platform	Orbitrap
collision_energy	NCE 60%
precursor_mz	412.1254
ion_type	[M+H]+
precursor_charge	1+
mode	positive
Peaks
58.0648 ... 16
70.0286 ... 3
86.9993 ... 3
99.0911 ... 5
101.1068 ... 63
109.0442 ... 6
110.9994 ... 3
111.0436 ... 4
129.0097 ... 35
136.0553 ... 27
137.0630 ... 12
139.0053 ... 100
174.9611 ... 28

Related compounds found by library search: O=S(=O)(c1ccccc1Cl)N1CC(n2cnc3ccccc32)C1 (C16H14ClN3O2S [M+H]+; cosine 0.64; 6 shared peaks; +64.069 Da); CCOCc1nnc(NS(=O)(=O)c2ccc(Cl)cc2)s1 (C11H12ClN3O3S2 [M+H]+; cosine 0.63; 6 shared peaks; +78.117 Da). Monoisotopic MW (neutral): 411.1184. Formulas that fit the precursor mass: C19H23ClFN3O2S (-0.6 ppm), C10H27FN5O5PS2 (+1.5 ppm), C13H18N9O5P (+3.1 ppm); 91 CHNOPSFCl formulas within 5 ppm. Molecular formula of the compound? C19H23ClFN3O2S. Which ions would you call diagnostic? 109.0442 = fluorobenzyl. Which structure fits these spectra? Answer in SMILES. CN1CCN(C(CNS(=O)(=O)c2ccc(Cl)cc2)c2ccc(F)cc2)CC1.
